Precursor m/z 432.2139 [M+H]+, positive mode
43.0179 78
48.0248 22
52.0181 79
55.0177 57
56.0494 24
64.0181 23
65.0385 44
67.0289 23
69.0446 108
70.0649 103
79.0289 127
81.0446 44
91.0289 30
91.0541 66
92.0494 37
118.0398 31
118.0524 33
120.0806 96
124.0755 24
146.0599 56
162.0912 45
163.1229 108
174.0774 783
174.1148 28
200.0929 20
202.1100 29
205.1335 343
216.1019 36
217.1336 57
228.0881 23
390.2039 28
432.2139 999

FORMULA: C23H25N7O2
GROUPS: amide; ketone; aniline nitrogen; benzene ring; piperazine; pyrazole; pyrimidine
SMILES: CC(=O)c1ccc(N2CCN(C(=O)C3CN(c4cc(-n5cccn5)ncn4)C3)CC2)cc1
INSTRUMENT: Orbitrap ID-X, MSn scans merged into one pseudo-MS2
COLLISION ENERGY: NCE 20/40/60 merged
